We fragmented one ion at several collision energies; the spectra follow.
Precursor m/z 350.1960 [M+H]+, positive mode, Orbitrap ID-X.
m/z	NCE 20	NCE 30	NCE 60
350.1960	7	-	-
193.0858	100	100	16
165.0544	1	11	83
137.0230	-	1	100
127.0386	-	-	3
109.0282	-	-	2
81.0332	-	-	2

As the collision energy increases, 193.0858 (C11H13O3+) gives way to 137.0230 (C7H5O3+) as the dominant ion.
- Based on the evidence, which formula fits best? C19H27NO5
- Report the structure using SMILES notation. CCOC(=O)C1CCCN(C(=O)c2ccc(OCC)c(OCC)c2)C1
